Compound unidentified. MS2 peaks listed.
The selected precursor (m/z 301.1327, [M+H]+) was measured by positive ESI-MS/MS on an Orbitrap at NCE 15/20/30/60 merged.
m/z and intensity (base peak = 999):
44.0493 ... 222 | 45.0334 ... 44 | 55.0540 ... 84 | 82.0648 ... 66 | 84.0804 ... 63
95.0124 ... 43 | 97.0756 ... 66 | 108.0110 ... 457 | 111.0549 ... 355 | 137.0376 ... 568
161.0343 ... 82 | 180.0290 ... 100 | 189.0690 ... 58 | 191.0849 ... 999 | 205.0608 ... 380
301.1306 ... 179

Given [M+H]+, one obtains M = 301.1327 - 1.0073 = 300.1254 Da.
18 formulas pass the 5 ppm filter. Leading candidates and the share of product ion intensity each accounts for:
C12H20N4O3S -0.6 ppm, 84%
C10H14F2N8O -1.5 ppm, 83%
C9H21FN4O4S -4.4 ppm, 73%
Going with C12H20N4O3S here - most fragments fit it, -0.6 ppm off, RDBE 5.
Major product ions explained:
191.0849 C7H15N2O2S+, loss of C5H6N2O
137.0376 C3H9N2O2S+, loss of C9H12N2O
111.0549 C5H7N2O+, loss of C7H14N2O2S
108.0110 C2H6NO2S+, loss of C10H15N3O
82.0648 C5H8N+, loss of C7H13N3O3S
55.0540 C4H7+, loss of C8H14N4O3S
44.0493 C2H6N+, loss of C10H15N3O3S
Fragment-to-structure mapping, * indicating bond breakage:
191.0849 *C1CCN(S(=O)(=O)N(C)C)CC1
111.0549 *Oc1ncc(C)cn1
108.0110 *S(=O)(=O)N(C)C
82.0648 *C1CCN(*)CC1
Our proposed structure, O=S(=O)(N(C)C)N1CCC(Oc2ncc(C)cn2)CC1, matches the formula C12H20N4O3S.
